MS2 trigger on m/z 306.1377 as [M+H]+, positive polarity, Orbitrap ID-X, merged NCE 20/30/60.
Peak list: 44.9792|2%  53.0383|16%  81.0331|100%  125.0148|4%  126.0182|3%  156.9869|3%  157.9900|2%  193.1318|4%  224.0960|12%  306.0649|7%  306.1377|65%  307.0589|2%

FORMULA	C14H19N5OS
GROUPS	aniline nitrogen; thioether; piperidine; furan
SMILES	Nc1nc(CSCc2ccco2)nc(N2CCCCC2)n1
